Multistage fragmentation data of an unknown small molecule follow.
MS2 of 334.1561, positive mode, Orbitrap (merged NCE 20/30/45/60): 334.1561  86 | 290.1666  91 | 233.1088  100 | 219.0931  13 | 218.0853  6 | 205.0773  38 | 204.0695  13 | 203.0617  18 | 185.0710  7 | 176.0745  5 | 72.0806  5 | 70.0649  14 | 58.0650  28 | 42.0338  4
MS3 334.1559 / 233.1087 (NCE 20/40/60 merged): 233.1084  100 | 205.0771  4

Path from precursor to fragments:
C17H21FN3O3+, minus C4H7NO2 gives C13H14FN2O+
Name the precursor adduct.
[M+H]+
State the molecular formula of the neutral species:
C17H20FN3O3
Which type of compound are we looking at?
Quinoline carboxylic acids
Structural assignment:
CCn1cc(C(=O)O)c(=O)c2cc(F)c(N3CCN(C)CC3)cc21
Which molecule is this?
Pefloxacin
